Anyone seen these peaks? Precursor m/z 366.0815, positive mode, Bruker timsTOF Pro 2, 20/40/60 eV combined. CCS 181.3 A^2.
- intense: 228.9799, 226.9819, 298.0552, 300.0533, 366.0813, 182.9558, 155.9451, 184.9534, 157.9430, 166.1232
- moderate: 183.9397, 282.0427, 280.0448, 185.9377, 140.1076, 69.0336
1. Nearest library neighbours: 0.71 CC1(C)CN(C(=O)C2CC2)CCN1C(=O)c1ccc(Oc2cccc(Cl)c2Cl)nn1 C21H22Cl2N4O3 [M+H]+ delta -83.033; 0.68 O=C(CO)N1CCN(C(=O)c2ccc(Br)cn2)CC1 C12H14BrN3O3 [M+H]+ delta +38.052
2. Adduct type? [M+H]+
3. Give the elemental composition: C16H20BrN3O2
4. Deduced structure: c1(Br)ccc(C(=O)N2CCN(C(=O)C3CC3)CC2(C)C)nc1
5. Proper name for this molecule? 1-(5-bromopyridine-2-carbonyl)-4-cyclopropanecarbonyl-2,2-dimethylpiperazine
